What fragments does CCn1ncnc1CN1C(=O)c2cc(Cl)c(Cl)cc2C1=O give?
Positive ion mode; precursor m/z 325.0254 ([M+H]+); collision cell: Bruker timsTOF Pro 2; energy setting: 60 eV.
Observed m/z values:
82.041 (999) [C3H4N3+]; 108.984 (54) [C6H2Cl+]; 110.072 (113) [C5H8N3+]; 144.962 (245) [C6H3Cl2+]; 169.955 (50) [C7H2Cl2N+]; 171.948 (70)
172.956 (172) [C7H3Cl2O+]; 197.951 (401) [C8H2Cl2NO+]; 197.963 (105); 200.951 (461) [C8H3Cl2O2+]; 215.961 (57) [C8H4Cl2NO2+]; 227.962 (267) [C9H4Cl2NO2+]
CCS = 169.4
